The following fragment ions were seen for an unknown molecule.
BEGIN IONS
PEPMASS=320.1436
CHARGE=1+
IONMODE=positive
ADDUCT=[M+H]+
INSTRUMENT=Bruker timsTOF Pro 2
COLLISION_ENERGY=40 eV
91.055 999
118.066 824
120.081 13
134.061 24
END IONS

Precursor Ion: C16H22N3O2S+
Fragments: 118.066 C8H8N+; 91.055 C7H7+
Formula: C16H21N3O2S
Groups: sulfonamide, benzene ring, pyrazole
Smiles: CC1CC(S(=O)(=O)NCc2ccc(Cn3cccn3)cc2)C1
